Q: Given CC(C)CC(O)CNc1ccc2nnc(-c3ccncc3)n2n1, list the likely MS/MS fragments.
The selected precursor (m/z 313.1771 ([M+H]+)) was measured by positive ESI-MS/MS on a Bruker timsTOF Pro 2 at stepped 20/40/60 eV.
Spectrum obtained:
313.178 [1.00] [C16H21N6O+]
295.167 [0.07] [C16H19N6+]
253.120 [0.02] [C13H13N6+]
251.104 [0.03] [C13H11N6+]
239.104 [0.02] [C12H11N6+]
225.089 [0.16] [C11H9N6+]
213.088 [0.07] [C10H9N6+]
212.081 [0.09]
198.078 [0.09] [C10H8N5+]
169.064 [0.13]
143.058 [0.02]
105.045 [0.15]
91.042 [0.12]
79.042 [0.07] [C5H5N+]
CCS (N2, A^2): 182.5
